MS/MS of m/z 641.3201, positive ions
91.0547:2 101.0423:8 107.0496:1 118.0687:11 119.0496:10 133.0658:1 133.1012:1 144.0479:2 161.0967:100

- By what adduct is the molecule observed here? [2M+H]+
- What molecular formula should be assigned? C17H24N2O2S
- Fragment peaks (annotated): 161.0967 C11H13O+, 119.0496 C8H7O+, 118.0687 C5H12NS+, 101.0423 C5H9S+
- Top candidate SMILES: CC1(C)CC(NC(=O)NC2CCSCC2)c2ccccc2O1
- MS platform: Bruker timsTOF Pro 2
- Which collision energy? 60 eV
- Collision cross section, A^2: 260.1
